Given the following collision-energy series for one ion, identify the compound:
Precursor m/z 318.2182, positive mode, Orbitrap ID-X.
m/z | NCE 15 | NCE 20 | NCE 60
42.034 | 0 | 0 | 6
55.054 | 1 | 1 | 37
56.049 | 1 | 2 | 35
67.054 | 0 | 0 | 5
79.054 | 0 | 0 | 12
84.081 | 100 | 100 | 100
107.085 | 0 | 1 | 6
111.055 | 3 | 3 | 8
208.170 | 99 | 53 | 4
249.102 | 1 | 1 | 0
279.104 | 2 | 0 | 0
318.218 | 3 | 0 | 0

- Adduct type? [M+H]+
- Can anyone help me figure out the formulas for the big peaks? 208.170 C13H22NO+, 84.081 C5H10N+, 79.054 C6H7+, 56.049 C3H6N+, 55.054 C4H7+
- Suggest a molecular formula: C18H27N3O2
- Predicted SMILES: Cc1ccc(OC2CCN(C(=O)CCC3CCCC3)CC2)nn1
